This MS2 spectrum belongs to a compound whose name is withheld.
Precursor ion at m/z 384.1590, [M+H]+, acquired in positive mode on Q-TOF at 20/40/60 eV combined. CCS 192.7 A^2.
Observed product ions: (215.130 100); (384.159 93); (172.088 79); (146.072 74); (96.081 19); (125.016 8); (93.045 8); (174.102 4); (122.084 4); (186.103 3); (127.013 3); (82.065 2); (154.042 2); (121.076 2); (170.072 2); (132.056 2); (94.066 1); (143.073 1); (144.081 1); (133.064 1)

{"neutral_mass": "383.1513", "precursor_ion": "C20H23ClN5O+", "fragments": "215.130 C12H15N4+; 172.088 C10H10N3+; 146.072 C8H8N3+; 125.016 C7H6Cl+; 96.081 C6H10N+", "diagnostic_ions": "125.016 = chlorobenzyl", "formula": "C20H22ClN5O", "rdbe": "12", "groups": "amide, tertiary amine, benzene ring, pyridine, piperidine, aryl chloride", "smiles": "C(C(=O)NCc1cccc(Cl)c1)N1CCCC(c2nnc3ccccn23)C1"}
